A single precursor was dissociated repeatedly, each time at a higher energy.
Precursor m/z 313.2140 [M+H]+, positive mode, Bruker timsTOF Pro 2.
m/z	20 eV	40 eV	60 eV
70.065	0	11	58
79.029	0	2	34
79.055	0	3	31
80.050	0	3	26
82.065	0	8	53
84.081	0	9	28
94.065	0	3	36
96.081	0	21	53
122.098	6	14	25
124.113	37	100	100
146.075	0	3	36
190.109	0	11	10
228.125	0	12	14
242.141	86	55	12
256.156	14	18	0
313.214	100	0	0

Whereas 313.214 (C17H25N6+) is the most intense fragment under gentle conditions, 124.113 (C8H14N+) prevails under harsh ones.
Question: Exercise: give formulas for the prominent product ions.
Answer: 256.156 C14H18N5+; 242.141 C13H16N5+; 228.125 C12H14N5+; 190.109 C9H12N5+; 124.113 C8H14N+; 122.098 C8H12N+; 96.081 C6H10N+; 94.065 C6H8N+
Question: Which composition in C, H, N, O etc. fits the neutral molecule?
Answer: C17H24N6
Question: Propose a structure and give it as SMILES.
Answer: Cc1cc(C)n(-c2ccc(NC3CCN(C4CC4)CC3)nn2)n1
Question: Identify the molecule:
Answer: N-(1-cyclopropylpiperidin-4-yl)-6-(3,5-dimethyl-1H-pyrazol-1-yl)pyridazin-3-amine
